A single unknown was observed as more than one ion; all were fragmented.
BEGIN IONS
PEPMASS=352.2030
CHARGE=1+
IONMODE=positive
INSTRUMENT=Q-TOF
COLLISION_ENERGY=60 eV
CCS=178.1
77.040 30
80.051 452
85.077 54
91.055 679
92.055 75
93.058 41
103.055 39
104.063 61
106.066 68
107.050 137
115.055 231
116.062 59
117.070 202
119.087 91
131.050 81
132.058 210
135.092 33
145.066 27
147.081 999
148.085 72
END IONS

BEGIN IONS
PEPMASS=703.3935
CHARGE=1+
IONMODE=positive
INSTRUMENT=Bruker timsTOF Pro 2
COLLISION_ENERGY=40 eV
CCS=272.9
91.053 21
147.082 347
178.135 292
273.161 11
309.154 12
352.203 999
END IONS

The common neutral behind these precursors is 351.1957 from 352.2030 as [M+H]+; 351.1931 from 703.3935 as [2M+H]+.
1. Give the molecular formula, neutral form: C21H25N3O2
2. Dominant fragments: from the [2M+H]+ precursor, 352.203 C21H26N3O2+; 178.135 C10H16N3+; 147.082 C10H11O+
3. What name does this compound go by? 1-(5-methoxy-2,3-dihydro-1H-indene-1-carbonyl)-4-[(pyridin-4-yl)methyl]piperazine
4. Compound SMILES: COc1ccc2c(c1)CCC2C(=O)N1CCN(Cc2ccncc2)CC1
